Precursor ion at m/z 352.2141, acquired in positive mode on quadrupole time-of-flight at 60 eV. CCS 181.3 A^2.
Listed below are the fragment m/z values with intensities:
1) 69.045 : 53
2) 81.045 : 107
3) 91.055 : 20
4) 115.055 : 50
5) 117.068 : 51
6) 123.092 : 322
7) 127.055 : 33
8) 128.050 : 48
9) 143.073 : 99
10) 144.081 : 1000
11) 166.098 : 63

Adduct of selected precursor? [M+H]+. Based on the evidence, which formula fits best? C20H25N5O. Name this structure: N-[2-methyl-3-(1H-pyrazol-1-yl)propyl]-1H,2H,3H,4H,5H-[1,4]diazepino[1,2-a]indole-2-carboxamide. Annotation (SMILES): CC(CNC(=O)N1CCCn2c(cc3ccccc32)C1)Cn1cccn1.
